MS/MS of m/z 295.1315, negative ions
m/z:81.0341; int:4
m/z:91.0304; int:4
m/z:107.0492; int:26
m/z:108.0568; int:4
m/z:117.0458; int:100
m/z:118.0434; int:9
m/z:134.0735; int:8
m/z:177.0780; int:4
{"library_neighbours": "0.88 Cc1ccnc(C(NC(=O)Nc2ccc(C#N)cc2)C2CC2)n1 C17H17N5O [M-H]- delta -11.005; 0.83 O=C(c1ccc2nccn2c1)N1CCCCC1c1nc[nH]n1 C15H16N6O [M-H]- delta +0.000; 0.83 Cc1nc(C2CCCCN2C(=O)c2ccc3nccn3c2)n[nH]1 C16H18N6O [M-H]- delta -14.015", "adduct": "[M-H]-", "formula": "C15H16N6O", "smiles": "c1ccn2c(C(=O)N3CCCCC3c3nc[nH]n3)cnc2c1", "instrument": "Bruker timsTOF Pro 2", "collision_energy": "60 eV", "ccs": "168.3"}
